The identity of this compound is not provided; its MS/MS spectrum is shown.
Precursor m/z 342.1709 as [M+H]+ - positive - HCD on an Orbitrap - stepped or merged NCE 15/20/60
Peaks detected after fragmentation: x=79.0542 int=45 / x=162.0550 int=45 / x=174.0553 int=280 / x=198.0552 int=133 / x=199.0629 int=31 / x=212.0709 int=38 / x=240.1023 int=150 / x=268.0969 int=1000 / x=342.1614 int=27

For [M+H]+ the neutral molecule weighs 342.1709 - 1.0073 = 341.1636.
Exam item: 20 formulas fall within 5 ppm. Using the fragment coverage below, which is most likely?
C11H25FN5O4P +2.4 ppm, 96%
C20H23NO4 +2.7 ppm, 100%
C18H25F2NOS +3.3 ppm, 61%
C10H21F2N7O4 +3.9 ppm, 79%
C12H27N3O6S +4.6 ppm, 67%
Going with C20H23NO4 here - most fragments fit it, +2.7 ppm off, RDBE 10.
Peak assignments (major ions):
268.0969 C16H14NO3+, loss of C4H10O
240.1023 C15H14NO2+, loss of C5H10O2
198.0552 C12H8NO2+, loss of C8H16O2
174.0553 C10H8NO2+, loss of C10H16O2
79.0542 C6H7+, loss of C14H17NO4
The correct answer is isobutyl 2-(1,3-dioxooctahydro-2H-4,7-methanoisoindol-2-yl)benzoate, C20H23NO4, SMILES CC(C)COC(=O)c1ccccc1N1C(=O)C2C3CCC(C3)C2C1=O.
